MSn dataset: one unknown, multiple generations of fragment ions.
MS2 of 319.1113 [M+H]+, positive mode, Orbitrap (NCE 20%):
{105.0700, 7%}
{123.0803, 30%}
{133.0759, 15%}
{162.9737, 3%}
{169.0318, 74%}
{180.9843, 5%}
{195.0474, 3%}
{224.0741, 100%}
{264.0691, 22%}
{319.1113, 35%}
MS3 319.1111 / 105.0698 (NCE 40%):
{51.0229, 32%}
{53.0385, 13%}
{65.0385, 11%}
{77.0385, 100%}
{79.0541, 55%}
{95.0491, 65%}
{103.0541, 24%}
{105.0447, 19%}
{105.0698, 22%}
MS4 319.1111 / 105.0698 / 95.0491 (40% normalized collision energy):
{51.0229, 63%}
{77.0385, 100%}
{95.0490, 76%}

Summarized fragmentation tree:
C16H19N2O3S+, minus C8H10N2O3S gives C8H9+
formula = C16H18N2O3S
smiles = Cc1ccc(C)c(S(=O)(=O)N2CC(Oc3ccncc3)C2)c1
